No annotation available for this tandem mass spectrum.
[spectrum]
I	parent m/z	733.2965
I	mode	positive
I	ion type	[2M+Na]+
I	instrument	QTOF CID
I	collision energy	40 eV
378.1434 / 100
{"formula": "C19H21N3O4", "groups": "amide; benzene ring", "smiles": "Cc1cc(CN(C)C(=O)c2ccc(OCc3c(C)noc3C)cc2)no1"}
